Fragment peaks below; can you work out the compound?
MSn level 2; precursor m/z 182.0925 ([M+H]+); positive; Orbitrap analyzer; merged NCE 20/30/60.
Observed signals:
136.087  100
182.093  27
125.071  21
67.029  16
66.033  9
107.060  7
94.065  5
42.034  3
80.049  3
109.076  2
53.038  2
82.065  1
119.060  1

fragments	136.087 C7H10N3+; 107.060 C6H7N2+; 42.034 C2H4N+
neutral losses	CH2O2 (formic acid (or H2O + CO)) to 136.087; C2H5NO2 (glycine) to 107.060
formula	C8H11N3O2
rdbe	5
groups	carboxylic acid, aniline nitrogen, pyrimidine
smiles	Cc1cc(C)nc(NCC(=O)O)n1
